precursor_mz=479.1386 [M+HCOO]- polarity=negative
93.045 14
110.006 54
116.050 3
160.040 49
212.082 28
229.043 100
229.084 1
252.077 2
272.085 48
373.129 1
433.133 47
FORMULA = C23H22N4O3S
FRAGMENTS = 272.085 C14H14N3OS-; 229.043 C12H9N2OS-; 110.006 C5H4NS-
SMILES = O=C(CNC(=O)c1ccccc1)NCCSc1ccc(C(=O)Nc2ccccc2)cn1
NAME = N-PHENYL-6-({2-[2-(PHENYLFORMAMIDO)ACETAMIDO]ETHYL}SULFANYL)PYRIDINE-3-CARBOXAMIDE
INSTRUMENT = Orbitrap ID-X
COLLISION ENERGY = merged NCE 15/20/60
